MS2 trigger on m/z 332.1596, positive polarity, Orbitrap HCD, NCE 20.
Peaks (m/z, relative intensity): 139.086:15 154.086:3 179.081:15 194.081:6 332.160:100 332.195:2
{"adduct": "[M+H]+", "formula": "C17H21N3O4", "precursor_ion": "C17H22N3O4+", "groups": "amide, methoxy, benzene ring, pyrimidine", "smiles": "COc1cc(NC(=O)Cn2cnc(C(C)C)cc2=O)cc(OC)c1"}
